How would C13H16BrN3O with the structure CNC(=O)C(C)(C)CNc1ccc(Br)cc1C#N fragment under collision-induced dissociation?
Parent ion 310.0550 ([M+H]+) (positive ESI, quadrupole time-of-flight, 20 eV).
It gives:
84.0808 80
102.0917 149
114.0919 477
208.9715 999
251.0175 41
279.0111 23
281.0105 31
310.0546 356
